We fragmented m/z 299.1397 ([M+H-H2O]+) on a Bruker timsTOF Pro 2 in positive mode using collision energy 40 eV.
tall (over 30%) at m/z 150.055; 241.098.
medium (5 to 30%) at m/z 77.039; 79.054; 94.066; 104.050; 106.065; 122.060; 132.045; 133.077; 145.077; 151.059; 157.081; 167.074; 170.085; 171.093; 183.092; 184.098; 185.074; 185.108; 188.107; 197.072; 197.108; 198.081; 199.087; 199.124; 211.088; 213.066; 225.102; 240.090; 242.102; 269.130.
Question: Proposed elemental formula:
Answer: C17H20N2O4
Question: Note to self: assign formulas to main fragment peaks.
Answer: 241.098 C14H13N2O2+, 150.055 C8H8NO2+, 77.039 C6H5+
Question: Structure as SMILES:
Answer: CCOc1ccc(NC(=O)c2noc3c2CCCC3)cc1CO
